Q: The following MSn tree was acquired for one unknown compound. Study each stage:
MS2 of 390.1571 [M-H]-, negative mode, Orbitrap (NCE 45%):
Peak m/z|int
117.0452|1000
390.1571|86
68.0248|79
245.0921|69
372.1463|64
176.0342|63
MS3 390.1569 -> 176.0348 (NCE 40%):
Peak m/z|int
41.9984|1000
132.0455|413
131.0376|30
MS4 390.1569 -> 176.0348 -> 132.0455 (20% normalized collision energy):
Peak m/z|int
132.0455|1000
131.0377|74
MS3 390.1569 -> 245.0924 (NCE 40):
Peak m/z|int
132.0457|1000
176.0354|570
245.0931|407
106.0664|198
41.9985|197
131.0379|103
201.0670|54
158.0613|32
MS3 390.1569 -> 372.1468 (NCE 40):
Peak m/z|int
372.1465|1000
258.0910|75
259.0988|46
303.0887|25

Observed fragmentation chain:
C21H20N5O3- -(C8H7N3)-> C13H13N2O3-
C21H20N5O3- -(H2O)-> C21H18N5O2-
Assigned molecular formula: C21H21N5O3. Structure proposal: Cc1c(NC(=O)c2ccc(-n3cnnc3)cc2)cccc1C(=O)N1CCOCC1.
